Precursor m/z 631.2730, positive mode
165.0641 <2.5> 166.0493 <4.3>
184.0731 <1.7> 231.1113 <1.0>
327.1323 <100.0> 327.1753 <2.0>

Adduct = [2M+Na]+
Formula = C16H20N2O4
Smiles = C(C(=O)NC(c1ccccc1)C(C)C(=O)O)N1CCCC1=O
Instrument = Bruker timsTOF Pro 2
Collision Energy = 40 eV
Ccs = 246.0
